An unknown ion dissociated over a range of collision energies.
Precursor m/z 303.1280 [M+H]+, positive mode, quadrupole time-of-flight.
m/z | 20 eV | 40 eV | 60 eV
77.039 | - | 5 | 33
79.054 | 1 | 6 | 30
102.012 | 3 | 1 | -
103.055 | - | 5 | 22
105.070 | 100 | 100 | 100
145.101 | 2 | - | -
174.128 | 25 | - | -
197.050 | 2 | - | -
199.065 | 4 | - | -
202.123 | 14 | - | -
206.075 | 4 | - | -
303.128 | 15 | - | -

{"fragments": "202.123 C13H16NO+; 174.128 C12H16N+; 105.070 C8H9+; 103.055 C8H7+; 79.054 C6H7+; 77.039 C6H5+", "formula": "C15H18N4OS", "smiles": "Cc1ccc(CN(CC(=O)Nc2nncs2)C2CC2)cc1"}
